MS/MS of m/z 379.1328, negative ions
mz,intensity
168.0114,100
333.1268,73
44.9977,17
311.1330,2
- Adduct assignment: [M+HCOO]-
- Candidate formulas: C17H22N2O3S (-1.5 ppm), C17H25ClF2S (+3.7 ppm), C17H20ClFN4 (-4.4 ppm); 34 CHNOPSFCl formulas within 5 ppm
- What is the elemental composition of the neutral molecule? C17H22N2O3S
- Annotated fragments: 333.1268 C17H21N2O3S-
- Index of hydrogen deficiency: 8
- Best-matching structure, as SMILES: CCCCOc1ccc(NC(=O)NCC(O)c2cccs2)cc1
- MS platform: Orbitrap ID-X
- CE: 15% (normalized)
